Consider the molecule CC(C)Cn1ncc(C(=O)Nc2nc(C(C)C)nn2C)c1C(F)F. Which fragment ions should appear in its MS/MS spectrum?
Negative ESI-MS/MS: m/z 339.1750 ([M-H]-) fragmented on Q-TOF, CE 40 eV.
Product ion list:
{"peakList": [[292.1589, 18, "C14H19FN5O-"], [272.1685, 13], [271.1703, 100], [244.1572, 88], [229.1356, 8], [228.1133, 23], [188.0941, 65], [185.0576, 8], [173.0914, 43, "C8H11F2N2-"], [153.0830, 27, "C8H10FN2-"], [151.0633, 30, "C6H7N4O-"], [139.0978, 10, "C6H11N4-"], [135.0682, 8, "C6H7N4-"], [133.0771, 36, "C8H9N2-"], [117.0266, 11, "C4H3F2N2-"], [106.0672, 19]]}
